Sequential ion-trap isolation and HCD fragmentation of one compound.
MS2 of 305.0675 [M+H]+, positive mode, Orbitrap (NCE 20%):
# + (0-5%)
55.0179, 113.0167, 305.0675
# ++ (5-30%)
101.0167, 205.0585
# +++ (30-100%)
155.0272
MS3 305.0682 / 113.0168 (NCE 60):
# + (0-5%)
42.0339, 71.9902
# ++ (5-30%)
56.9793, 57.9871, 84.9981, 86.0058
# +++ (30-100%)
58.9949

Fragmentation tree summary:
C11H12F3N4OS+, minus C7H7F3N2O gives C4H5N2S+
{"formula": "C11H11F3N4OS", "smiles": "Cc1cc(C(F)(F)F)nn1CCC(=O)Nc1nccs1"}
